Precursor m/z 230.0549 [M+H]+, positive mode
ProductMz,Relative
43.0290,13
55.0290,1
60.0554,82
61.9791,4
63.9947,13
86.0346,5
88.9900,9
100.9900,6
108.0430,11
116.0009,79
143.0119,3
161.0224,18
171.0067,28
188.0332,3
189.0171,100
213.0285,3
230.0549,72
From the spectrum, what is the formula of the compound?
C6H8ClN7O
Assigned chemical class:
Organoheterocyclic compounds > Diazines > Pyrazines
Give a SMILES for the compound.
NC(N)=NC(=O)c1nc(Cl)c(N)nc1N
Which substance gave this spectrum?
Amiloride
Which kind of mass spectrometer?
Orbitrap ID-X
Which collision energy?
NCE 20/30/60 merged
